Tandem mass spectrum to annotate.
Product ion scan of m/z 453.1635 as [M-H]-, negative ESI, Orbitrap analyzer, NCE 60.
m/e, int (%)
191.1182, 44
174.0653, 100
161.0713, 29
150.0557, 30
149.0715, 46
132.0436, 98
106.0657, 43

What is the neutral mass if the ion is [M-H]-? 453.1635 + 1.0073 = 454.1708 Da.
The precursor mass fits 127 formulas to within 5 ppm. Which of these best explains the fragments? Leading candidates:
C20H30N4O4S2 -0.2 ppm, 100%
C20H22N8O5 -1.2 ppm, 100%
C19H26N4O9 +1.8 ppm, 100%
Fragment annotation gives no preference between C20H22N8O5 and C19H26N4O9; C20H22N8O5 is the formula (-1.2 ppm, RDBE 14).
Consistent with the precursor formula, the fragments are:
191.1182 C11H15N2O-, loss of C9H6N6O4
174.0653 C7H6N6-, loss of C13H15N2O5
161.0713 C9H9N2O-, loss of C11H12N6O4
150.0557 C8H8NO2-, loss of C12H13N7O3
149.0715 C8H9N2O-, loss of C12H12N6O4
106.0657 C7H8N-, loss of C13H13N7O5
Likely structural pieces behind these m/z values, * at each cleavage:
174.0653 *Cc1cnc2nc(N)nc(N)c2n1
161.0713 *CN(C)c1ccc(C(=O)N*)cc1
149.0715 *NC(=O)c1ccc(N(*)C)cc1
106.0657 *c1ccc(N(*)C)cc1
The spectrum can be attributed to methotrexate, C20H22N8O5, c1(N(C)Cc2cnc3nc(N)nc(N)c3n2)ccc(C(=O)NC(CCC(=O)O)C(=O)O)cc1.
Likely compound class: Organic acids and derivatives > Carboxylic acids and derivatives > Amino acids, peptides, and analogues
